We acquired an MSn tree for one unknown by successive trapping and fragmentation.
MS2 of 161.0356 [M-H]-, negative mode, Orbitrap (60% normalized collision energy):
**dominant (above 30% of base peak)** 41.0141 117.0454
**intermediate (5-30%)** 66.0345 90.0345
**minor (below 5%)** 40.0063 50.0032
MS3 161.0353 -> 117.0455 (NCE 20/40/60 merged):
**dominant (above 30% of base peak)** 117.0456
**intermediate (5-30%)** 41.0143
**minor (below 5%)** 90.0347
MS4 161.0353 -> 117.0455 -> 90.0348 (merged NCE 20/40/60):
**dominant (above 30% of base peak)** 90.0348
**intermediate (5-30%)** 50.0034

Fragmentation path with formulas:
C8H5N2O2- -(CO2)-> C7H5N2- -(CHN)-> C6H4N-
{"formula": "C8H6N2O2", "smiles": "O=C(O)c1n[nH]c2ccccc12", "name": "Indazole-3-carboxylic acid"}
